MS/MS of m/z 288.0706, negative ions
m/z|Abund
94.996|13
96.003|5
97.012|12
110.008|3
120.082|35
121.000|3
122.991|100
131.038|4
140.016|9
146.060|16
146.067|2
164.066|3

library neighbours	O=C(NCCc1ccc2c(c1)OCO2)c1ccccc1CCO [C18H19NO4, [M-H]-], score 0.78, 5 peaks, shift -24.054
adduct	[M-H]-
candidate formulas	C15H15NO3S (+2.1 ppm), C7H19N3O5S2 (+4.4 ppm), C10H16ClN5OS (+5.1 ppm), C9H18Cl2FN3O2 (+6.5 ppm), C8H15F3N3O3P (-8.4 ppm); 36 CHNOPSFCl formulas within 10 ppm
formula	C15H15NO3S
fragments	131.038 C8H5NO-, 122.991 C6H3OS-, 120.082 C8H10N-, 110.008 C5H4NS-, 97.012 C5H5S-, 94.996 C5H3S-
smiles	Cc1cc(C)c(C(=O)O)cc1NC(=O)Cc1ccsc1
instrument	Bruker timsTOF Pro 2
collision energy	40 eV
